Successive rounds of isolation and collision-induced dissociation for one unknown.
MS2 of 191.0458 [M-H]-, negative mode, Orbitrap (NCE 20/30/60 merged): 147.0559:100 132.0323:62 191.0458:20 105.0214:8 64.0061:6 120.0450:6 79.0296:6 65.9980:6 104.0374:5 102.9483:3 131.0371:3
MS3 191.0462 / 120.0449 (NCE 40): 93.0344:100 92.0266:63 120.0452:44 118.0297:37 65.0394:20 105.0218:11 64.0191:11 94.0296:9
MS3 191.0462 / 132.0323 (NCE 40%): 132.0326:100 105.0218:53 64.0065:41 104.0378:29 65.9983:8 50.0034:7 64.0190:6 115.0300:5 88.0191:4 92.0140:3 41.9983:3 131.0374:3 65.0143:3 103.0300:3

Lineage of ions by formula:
C9H7N2O3-, minus C2H3O2 gives C7H4N2O-
Which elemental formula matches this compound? C9H8N2O3
2D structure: c12cnn(C)c1cc(C(=O)O)cc2O
